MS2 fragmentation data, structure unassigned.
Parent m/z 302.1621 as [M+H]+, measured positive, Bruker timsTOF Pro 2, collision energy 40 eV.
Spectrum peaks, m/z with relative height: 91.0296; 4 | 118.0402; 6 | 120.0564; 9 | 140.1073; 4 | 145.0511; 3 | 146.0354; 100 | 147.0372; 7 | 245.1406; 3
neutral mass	301.1539
fragments	146.0354 C7H4N3O+; 145.0511 C7H5N4+; 140.1073 C8H14NO+; 120.0564 C6H6N3+; 118.0402 C6H4N3+
formula	C15H19N5O2
rdbe	9
smiles	N(C(=O)c1cnc2cccnn12)C1C(=O)NCC1(CC)CC
